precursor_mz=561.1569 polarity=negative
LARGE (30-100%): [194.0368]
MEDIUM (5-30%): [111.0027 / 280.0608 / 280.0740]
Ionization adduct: [2M-H]-
Suggest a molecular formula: C14H16ClNO3
Annotate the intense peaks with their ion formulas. 280.0740 C14H15ClNO3-, 194.0368 C10H9ClNO-
Tentative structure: CC(CN(C(=O)c1ccccc1Cl)C1CC1)C(=O)O
MS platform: Bruker timsTOF Pro 2
CE: 60 eV
Collision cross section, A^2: 223.8
